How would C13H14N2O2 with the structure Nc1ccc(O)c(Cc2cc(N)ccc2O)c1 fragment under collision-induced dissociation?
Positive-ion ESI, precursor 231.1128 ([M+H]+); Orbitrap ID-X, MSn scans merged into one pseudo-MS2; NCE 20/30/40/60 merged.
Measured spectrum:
51.0229, 0.07
53.0385, 0.02
65.0385, 0.03
67.0541, 0.07
77.0384, 0.09
93.0572, 0.04
94.0649, 0.38
95.0490, 0.12
105.0445, 0.04
110.0598, 0.09
122.0598, 1.00
231.1129, 0.25
